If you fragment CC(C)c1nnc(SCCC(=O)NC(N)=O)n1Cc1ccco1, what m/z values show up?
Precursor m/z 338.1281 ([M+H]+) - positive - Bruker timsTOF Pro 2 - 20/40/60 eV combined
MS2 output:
Abundant (> 30 %)	81.0343 / 321.1022
Less abundant (5–30 %)	224.0862 / 278.0959
CCS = 253.6
